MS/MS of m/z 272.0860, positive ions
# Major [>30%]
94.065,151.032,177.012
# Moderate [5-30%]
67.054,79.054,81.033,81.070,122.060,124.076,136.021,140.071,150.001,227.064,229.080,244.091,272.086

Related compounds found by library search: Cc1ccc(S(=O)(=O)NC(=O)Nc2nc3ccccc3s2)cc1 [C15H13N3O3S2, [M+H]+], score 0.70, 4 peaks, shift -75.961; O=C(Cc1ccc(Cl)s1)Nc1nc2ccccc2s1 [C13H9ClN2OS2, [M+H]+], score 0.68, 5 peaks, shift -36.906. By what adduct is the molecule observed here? [M+H]+. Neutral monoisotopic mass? 271.0779. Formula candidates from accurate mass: C10H16ClF2NO3 (+0.2 ppm), C11H14FN3O2S (-1.3 ppm), C8H12F3N3O4 (+2.7 ppm), C14H13N3OS (+2.9 ppm), C12H18NO2PS (-3.2 ppm); 12 CHNOPSFCl formulas within 5 ppm. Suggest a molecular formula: C14H13N3OS. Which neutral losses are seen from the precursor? CO (carbon monoxide) to 244.091. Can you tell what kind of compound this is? Organoheterocyclic compounds / Benzothiazoles. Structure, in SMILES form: O=c1c2c([nH]n1-c1nc3ccccc3s1)CCCC2. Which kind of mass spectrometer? Orbitrap ID-X. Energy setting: NCE 45%.
